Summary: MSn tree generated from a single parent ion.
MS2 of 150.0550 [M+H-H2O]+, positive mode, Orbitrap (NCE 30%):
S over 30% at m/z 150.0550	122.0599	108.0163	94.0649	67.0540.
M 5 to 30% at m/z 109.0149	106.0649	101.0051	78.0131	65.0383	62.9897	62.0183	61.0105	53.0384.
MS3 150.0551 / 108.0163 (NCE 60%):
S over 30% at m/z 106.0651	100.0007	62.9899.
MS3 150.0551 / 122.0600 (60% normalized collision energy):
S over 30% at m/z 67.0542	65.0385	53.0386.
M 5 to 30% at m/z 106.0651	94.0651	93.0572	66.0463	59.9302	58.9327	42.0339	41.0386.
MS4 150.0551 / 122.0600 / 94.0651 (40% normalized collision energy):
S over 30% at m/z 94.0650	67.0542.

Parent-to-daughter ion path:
C8H8NO2+, minus CO gives C7H8NO+, minus CO gives C6H8N+
{"formula": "C8H9NO3", "class": "Pyridine carboxaldehydes", "smiles": "Cc1ncc(CO)c(C=O)c1O", "name": "pyridoxal", "reported_from": "Homo sapiens"}
